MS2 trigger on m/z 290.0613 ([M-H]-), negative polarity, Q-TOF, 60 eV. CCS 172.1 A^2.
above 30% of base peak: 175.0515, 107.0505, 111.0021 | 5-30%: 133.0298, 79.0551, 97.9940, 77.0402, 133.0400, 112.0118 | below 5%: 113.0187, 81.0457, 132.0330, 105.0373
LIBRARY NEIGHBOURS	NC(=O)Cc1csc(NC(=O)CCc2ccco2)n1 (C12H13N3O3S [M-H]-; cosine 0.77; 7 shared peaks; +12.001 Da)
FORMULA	C13H13N3O3S
NAME	N-[4-(carbamoylmethyl)-1,3-thiazol-2-yl]-2-(furan-2-yl)cyclopropane-1-carboxamide
SMILES	NC(=O)Cc1csc(NC(=O)C2CC2c2ccco2)n1
